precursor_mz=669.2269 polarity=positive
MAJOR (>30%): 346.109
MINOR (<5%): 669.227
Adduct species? [2M+Na]+. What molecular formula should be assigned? C16H21NO4S. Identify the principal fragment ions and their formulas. 346.109 C16H21NNaO4S+. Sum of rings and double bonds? 7. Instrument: Bruker timsTOF Pro 2. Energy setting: 20 eV. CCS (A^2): 251.6.
